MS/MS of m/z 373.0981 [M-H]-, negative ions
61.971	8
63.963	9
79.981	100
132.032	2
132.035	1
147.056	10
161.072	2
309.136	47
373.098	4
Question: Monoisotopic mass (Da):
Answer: 374.1049
Question: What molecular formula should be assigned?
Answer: C17H18N4O4S
Question: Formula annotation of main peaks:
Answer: 147.056 C8H7N2O-; 79.981 H2NO2S-; 63.963 O2S-; 61.971 NOS-
Question: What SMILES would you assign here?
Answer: c1cccc2c1n(C)c(=O)n2CC(=O)Nc1ccc(CS(N)(=O)=O)cc1
Question: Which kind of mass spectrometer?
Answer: Bruker timsTOF Pro 2
Question: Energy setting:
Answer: stepped 20/40/60 eV
Question: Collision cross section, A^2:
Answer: 193.5
